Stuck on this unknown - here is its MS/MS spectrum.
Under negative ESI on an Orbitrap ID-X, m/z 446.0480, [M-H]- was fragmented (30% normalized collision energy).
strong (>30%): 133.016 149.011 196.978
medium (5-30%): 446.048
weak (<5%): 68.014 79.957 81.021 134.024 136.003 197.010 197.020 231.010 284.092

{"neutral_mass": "447.0559", "formula": "C19H17N3O6S2", "rdbe": "13", "groups": "methoxy, aniline nitrogen, sulfonamide, benzene ring, thiazole", "smiles": "COc1ccc(CN(c2nccs2)S(=O)(=O)c2ccc3[nH]c(=O)oc3c2)c(OC)c1", "name": "N-(2,4-Dimethoxybenzyl)-2-oxo-N-(thiazol-2-yl)-2,3-dihydrobenzo[d]oxazole-6-sulfonamide"}
